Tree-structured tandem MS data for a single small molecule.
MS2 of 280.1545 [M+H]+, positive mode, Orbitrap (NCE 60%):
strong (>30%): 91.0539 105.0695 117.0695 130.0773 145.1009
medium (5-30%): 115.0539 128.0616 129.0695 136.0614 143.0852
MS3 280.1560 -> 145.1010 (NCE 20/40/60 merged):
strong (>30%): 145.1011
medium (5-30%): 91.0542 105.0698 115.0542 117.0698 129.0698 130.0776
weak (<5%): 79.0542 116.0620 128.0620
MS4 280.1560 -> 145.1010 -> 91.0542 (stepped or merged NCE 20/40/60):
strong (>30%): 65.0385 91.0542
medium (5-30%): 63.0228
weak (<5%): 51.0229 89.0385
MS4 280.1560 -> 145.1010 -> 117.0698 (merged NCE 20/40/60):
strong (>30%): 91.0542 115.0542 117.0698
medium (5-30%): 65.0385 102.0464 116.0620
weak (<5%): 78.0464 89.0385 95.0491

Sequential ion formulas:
C16H18N5+ -(C5H5N5)-> C11H13+ -(C4H6)-> C7H7+
C16H18N5+ -(C5H5N5)-> C11H13+ -(C2H4)-> C9H9+
Formula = C16H17N5
Smiles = c1n[nH]c2ncnc(NCC3CCCc4ccccc43)c12
